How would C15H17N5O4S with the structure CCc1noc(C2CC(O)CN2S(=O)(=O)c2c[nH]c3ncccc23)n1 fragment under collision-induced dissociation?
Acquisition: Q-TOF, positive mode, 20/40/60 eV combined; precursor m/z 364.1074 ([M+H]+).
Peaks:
High (> 30 %): m/z 86.0603, 133.0404, 181.0074
Mid (5–30 %): m/z 117.0455, 118.0526, 184.1088, 266.0598, 364.1079
